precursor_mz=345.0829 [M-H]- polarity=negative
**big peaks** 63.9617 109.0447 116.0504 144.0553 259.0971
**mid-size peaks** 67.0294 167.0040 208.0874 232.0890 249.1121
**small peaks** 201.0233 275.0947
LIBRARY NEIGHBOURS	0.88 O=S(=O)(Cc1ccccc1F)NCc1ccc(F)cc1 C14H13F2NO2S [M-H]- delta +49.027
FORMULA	C16H15FN4O2S
FRAGMENTS	144.0553 C8H6N3-; 67.0294 C3H3N2-; 63.9617 O2S-
GROUPS	sulfonamide, benzene ring, pyridine, pyrazole, aryl fluoride
SMILES	O=S(=O)(Cc1ccccc1F)NCc1ccc(-n2cccn2)nc1
NAME	1-(2-fluorophenyl)-N-{[6-(1H-pyrazol-1-yl)pyridin-3-yl]methyl}methanesulfonamide
INSTRUMENT	Bruker timsTOF Pro 2
COLLISION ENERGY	40 eV
CCS	190.0
